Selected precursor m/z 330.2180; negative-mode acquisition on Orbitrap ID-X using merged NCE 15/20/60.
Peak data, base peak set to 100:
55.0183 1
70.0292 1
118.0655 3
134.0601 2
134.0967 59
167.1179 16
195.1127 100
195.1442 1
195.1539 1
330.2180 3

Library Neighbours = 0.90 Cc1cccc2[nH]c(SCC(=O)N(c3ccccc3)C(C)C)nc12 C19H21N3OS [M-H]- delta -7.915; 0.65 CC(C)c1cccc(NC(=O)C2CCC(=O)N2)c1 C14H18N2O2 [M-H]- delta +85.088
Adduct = [M-H]-
Formula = C19H29N3O2
Smiles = CC(C)c1ccc(NC(=O)CCC(=O)NCCN2CCCC2)cc1
